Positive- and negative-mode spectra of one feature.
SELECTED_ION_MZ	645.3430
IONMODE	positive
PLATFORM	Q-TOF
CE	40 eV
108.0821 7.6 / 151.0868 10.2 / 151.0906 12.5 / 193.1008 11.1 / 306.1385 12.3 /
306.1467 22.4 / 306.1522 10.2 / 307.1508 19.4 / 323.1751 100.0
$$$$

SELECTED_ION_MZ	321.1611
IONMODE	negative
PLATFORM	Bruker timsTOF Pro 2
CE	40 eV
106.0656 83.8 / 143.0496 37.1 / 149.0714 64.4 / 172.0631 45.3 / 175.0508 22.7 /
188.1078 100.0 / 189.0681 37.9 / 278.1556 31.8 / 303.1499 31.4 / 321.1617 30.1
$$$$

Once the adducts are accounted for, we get 322.1679 from 645.3430 as [2M+H]+; 322.1684 from 321.1611 as [M-H]-.
Q: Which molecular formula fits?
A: C20H22N2O2
Q: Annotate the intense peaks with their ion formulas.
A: from the [M-H]- precursor, 189.0681 C10H9N2O2-; 188.1078 C12H14NO-; 172.0631 C10H8N2O-; 149.0714 C8H9N2O-; 106.0656 C7H8N-
Q: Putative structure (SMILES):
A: c1cc(NC(=O)CC2CCCc3ccccc32)c(C)c(C(N)=O)c1
